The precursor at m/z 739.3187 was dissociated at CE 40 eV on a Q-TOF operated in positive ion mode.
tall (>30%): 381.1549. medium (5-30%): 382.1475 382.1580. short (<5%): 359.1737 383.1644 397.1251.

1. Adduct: [2M+Na]+
2. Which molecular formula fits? C18H22N4O4
